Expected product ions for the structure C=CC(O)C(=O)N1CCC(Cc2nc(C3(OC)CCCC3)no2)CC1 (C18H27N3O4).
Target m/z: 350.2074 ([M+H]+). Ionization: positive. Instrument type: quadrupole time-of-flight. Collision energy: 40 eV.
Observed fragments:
82.0654 22 C5H8N+
83.0495 11 C5H7O+
98.0968 10 C6H12N+
109.0766 9 C6H9N2+
122.0970 64 C8H12N+
126.0919 19 C7H12NO+
148.0764 100 C9H10NO+
164.1081 9 C10H14NO+
192.1035 24 C11H14NO2+
234.1247 16 C12H16N3O2+
272.1762 15 C16H22N3O+
300.1710 15 C17H22N3O2+
